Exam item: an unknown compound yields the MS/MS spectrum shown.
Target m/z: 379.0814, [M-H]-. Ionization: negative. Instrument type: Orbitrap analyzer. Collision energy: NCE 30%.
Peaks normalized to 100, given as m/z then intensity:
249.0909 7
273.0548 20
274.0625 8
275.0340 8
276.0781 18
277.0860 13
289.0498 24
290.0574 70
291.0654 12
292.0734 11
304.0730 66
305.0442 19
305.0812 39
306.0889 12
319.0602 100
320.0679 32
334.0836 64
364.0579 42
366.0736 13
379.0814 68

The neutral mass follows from [M-H]- as 379.0814 + 1.0073 = 380.0887 Da.
A 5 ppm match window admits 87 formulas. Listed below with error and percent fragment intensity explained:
C11H14F2N6O7 -1.4 ppm, 100%
C13H17F5O7 -2.0 ppm, 100%
C21H16O7 -2.4 ppm, 100%
Tie-break: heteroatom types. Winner C21H16O7 (-2.4 ppm, RDBE 14); runner-up C13H17F5O7 needs more element kinds.
Main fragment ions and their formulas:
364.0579 C20H12O7-, loss of a methyl radical (CH3)
334.0836 C20H14O5-, loss of CHO2
320.0679 C19H12O5-, loss of C2H3O2
319.0602 C19H11O5-, loss of C2H4O2
305.0812 C19H13O4-, loss of C2H2O3
304.0730 C19H12O4-, loss of C2H3O3
290.0574 C18H10O4-, loss of C3H5O3
289.0498 C18H9O4-, loss of C3H6O3
273.0548 C18H9O3-, loss of C3H6O4
Our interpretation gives Diphyllin (C21H16O7): COc1cc2c(-c3ccc4c(c3)OCO4)c3c(c(O)c2cc1OC)COC3=O
Assign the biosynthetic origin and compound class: Shikimates and Phenylpropanoids / Lignans / Arylnaphthalene and aryltetralin lignans
In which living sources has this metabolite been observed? Cleistanthus collinus, Justicia procumbens and 17 more
